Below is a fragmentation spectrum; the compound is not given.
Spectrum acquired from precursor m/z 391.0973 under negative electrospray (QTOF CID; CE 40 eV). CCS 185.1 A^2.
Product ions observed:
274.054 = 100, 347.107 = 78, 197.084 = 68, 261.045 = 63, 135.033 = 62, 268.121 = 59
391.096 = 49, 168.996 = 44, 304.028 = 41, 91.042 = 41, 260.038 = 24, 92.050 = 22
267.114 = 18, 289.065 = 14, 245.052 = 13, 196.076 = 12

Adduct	[M-H]-
Formula	C18H20N2O6S
Groups	carboxylic acid, amide, methoxy, aniline nitrogen, sulfonamide, benzene ring
Smiles	COc1ccc(CCNC(C)=O)cc1S(=O)(=O)Nc1ccc(C(=O)O)cc1
